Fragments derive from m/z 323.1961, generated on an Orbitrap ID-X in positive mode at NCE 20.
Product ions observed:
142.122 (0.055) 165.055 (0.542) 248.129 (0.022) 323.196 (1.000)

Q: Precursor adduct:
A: [M+H]+
Q: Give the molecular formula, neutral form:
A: C17H26N2O4
Q: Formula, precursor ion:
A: C17H27N2O4+
Q: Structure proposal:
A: O(C)c1ccc(C(=O)NC2CCN(CCOC)CC2)c(OC)c1
